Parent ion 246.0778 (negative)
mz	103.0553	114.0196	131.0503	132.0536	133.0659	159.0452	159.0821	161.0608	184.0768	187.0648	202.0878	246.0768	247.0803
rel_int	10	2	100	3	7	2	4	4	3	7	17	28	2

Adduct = [M-H]-
Candidate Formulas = C10H14FNO5 (-2.1 ppm), C13H13NO4 (+2.5 ppm), C14H9N5 (-2.9 ppm); 13 CHNOPSFCl formulas within 10 ppm
Formula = C13H13NO4
Fragments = 202.0878 C12H12NO2-, 187.0648 C11H9NO2-, 161.0608 C10H9O2-, 133.0659 C9H9O-, 131.0503 C9H7O-, 103.0553 C8H7-
Neutral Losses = CO2 (carbon dioxide) to 202.0878
Smiles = Cc1c(C(=O)NC(C)C(=O)O)oc2ccccc12
Instrument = Bruker timsTOF Pro 2
Collision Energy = 20 eV
Ccs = 163.3
